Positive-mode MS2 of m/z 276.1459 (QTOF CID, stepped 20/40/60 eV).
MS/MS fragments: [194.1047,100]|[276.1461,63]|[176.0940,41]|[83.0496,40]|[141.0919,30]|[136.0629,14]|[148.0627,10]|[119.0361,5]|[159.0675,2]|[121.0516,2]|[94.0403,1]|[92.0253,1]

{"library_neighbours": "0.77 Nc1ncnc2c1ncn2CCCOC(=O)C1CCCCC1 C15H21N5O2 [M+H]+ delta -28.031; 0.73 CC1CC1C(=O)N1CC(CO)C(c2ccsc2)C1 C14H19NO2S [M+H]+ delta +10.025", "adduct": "[M+H]+", "formula": "C13H17N5O2", "fragments": "194.1047 C8H12N5O+; 176.0940 C8H10N5+; 83.0496 C5H7O+", "smiles": "CC1CC1C(=O)OCCCn1cnc2c(N)ncnc21"}
